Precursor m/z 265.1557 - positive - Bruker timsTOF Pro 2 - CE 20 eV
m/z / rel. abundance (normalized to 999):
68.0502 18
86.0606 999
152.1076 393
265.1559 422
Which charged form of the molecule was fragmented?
[M+H]+
Suggest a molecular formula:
C14H20N2O3
Inferred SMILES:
Cc1ccc(OCCNC(=O)C2CC(O)CN2)cc1
